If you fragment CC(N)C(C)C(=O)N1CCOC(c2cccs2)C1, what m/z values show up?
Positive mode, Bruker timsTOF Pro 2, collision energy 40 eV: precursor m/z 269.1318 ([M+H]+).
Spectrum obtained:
S (> 30 %): [97.0114 111.0270 125.0300 137.0425 170.0644]
M (5–30 %): [86.0607 99.0266 152.0534]
CCS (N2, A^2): 164.0
